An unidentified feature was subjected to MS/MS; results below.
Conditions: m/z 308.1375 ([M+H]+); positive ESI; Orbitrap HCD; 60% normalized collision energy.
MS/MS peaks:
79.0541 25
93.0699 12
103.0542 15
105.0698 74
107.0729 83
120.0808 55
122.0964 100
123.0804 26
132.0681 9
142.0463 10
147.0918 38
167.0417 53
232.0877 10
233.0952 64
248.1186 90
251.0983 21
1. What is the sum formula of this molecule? C16H16F3N3
2. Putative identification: 1A-116
3. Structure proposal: Cc1cc(C)cc(NC(N)=Nc2ccccc2C(F)(F)F)c1
